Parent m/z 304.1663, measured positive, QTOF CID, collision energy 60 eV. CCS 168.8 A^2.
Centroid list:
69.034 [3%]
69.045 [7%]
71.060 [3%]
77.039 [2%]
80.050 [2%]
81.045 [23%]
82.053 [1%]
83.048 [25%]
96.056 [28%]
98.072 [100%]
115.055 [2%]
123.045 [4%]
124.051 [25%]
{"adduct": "[M+H]+", "candidate_formulas": "C9H21N9OS (+0.2 ppm), C8H23ClFN7O2 (+1.5 ppm), C16H21N3O3 (+2.4 ppm), C11H22ClN7O (+5.2 ppm); 20 CHNOPSFCl formulas within 10 ppm", "formula": "C16H21N3O3", "fragments": "98.072 C4H8N3+, 96.056 C4H6N3+, 83.048 C5H7O+", "smiles": "CCOc1ccccc1OCCCC(=O)Nc1ccnn1C"}
